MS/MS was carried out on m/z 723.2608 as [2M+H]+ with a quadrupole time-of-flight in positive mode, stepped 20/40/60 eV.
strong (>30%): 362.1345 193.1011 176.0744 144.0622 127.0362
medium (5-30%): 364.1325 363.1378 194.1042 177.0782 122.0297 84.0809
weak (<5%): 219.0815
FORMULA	C15H21F2N3O3S
RDBE	6
SMILES	CCS(=O)(=O)N1CCC(NC(=O)NCc2ccc(F)cc2F)CC1
